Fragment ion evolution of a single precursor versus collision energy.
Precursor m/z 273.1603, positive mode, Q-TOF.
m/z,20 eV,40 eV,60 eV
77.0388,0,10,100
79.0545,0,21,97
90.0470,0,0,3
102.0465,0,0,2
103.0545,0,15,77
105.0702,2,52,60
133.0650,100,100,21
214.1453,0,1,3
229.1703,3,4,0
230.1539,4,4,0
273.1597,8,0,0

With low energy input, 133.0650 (C9H9O+) is the prominent product ion; with high energy input, 77.0388 (C6H5+) is.
Question: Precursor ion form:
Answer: [M+H-NH3]+
Question: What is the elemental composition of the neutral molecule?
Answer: C16H23N3O2
Question: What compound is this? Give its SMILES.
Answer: CCc1ccc(C(=O)N2CCCCC2CNC(N)=O)cc1
